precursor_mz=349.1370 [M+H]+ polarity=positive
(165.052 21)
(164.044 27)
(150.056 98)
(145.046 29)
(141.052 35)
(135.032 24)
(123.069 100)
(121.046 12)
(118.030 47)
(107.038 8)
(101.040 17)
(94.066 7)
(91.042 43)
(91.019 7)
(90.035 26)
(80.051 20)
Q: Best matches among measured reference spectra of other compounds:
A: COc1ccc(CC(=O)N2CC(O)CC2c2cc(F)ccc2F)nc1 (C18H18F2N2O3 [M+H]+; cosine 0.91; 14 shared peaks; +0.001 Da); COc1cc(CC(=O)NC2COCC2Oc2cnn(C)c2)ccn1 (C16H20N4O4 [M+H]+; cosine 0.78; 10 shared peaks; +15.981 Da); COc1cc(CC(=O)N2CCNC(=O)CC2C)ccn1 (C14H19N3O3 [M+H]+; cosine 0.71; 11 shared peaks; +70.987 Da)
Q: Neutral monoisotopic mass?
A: 348.1285
Q: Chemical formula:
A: C18H18F2N2O3
Q: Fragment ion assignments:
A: 165.052 C10H7F2+, 164.044 C10H6F2+, 141.052 C8H7F2+, 135.032 C7H5NO2+
Q: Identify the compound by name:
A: 1-[2-(3,4-difluorophenyl)-4-hydroxypyrrolidin-1-yl]-2-(5-methoxypyridin-2-yl)ethan-1-one
Q: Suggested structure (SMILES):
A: COc1ccc(CC(=O)N2CC(O)CC2c2ccc(F)c(F)c2)nc1
Q: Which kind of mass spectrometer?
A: Bruker timsTOF Pro 2
Q: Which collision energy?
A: 60 eV
Q: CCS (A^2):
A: 175.7
